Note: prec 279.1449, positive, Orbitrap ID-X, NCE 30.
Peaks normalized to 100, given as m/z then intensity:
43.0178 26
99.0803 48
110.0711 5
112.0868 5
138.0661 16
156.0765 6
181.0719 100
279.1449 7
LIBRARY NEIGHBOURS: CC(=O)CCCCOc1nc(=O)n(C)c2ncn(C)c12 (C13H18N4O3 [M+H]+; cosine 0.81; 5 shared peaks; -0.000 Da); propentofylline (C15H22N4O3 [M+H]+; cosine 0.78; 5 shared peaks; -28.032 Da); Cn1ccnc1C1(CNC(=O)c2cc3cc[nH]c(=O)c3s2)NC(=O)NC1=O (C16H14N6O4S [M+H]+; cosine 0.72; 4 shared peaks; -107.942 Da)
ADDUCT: [M+H]+
CANDIDATE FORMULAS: C13H18N4O3 (-1.0 ppm), C8H19ClN8O (+2.1 ppm), C8H18F4N4O2 (+3.7 ppm); 6 CHNOPSFCl formulas within 5 ppm
FORMULA: C13H18N4O3
PRECURSOR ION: C13H19N4O3+
SMILES: CC(=O)CCCCn1c(=O)c2c(ncn2C)n(C)c1=O
NAME: pentoxifylline
